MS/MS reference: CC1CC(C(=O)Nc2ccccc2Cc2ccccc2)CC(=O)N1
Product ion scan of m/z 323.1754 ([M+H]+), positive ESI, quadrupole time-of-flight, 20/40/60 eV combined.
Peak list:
s (over 30%) at m/z 91.054 / 140.071 / 323.176.
m (5 to 30%) at m/z 69.070 / 94.065 / 96.044 / 106.065 / 112.076 / 122.060 / 184.113 / 228.102 / 306.149.
CCS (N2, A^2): 172.7
